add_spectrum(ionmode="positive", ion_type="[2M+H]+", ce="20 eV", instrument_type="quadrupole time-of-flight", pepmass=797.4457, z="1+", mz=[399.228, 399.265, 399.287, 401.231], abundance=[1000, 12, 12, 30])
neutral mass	398.2206
formula	C23H30N2O4
fragments	399.228 C23H31N2O4+
rdbe	10
